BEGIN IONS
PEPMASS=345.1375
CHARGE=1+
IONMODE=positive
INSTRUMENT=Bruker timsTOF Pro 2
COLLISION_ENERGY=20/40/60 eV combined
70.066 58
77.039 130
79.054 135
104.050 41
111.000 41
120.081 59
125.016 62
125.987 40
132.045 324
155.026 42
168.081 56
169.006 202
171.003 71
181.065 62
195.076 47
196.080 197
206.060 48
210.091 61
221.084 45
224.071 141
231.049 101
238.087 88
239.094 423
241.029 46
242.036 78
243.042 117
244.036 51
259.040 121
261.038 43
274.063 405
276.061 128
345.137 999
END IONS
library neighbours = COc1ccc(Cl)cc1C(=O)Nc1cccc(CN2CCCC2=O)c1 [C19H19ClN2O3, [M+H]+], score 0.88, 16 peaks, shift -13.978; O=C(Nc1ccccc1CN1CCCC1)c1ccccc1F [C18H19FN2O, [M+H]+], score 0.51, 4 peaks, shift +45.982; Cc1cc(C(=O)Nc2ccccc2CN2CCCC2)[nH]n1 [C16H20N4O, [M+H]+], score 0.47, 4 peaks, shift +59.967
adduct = [M+H]+
neutral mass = 344.1292
candidate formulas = C19H21ClN2O2 (+3.1 ppm), C14H27ClFO4P (-5.0 ppm), C9H18F6N4O3 (+5.6 ppm), C13H21F4N2O2P (+7.4 ppm), C14H19ClF2N6 (-7.4 ppm); 72 CHNOPSFCl formulas within 10 ppm
formula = C19H21ClN2O2
fragments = 274.063 C15H13ClNO2+, 169.006 C8H6ClO2+, 132.045 C8H6NO+
smiles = COc1ccc(Cl)cc1C(=O)Nc1cccc(CN2CCCC2)c1
